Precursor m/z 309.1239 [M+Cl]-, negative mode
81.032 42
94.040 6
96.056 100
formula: C13H18N6O
fragments: 96.056 C4H6N3-; 94.040 C4H4N3-
smiles: Cn1nccc1NC(=O)NCC1CCn2ccnc2C1
instrument: Bruker timsTOF Pro 2
collision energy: 60 eV
ccs: 175.0
